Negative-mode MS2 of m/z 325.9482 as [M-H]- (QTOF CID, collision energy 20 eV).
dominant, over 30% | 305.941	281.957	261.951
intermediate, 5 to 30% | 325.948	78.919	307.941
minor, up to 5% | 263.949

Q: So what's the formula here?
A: C12H7BrFNO4
Q: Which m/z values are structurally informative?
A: 78.919 = bromide
Q: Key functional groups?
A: carboxylic acid; amide; benzene ring; furan; aryl fluoride; aryl bromide
Q: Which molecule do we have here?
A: 3-(5-bromofuran-3-amido)-4-fluorobenzoic acid
Q: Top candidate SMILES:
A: O=C(O)c1ccc(F)c(NC(=O)c2coc(Br)c2)c1
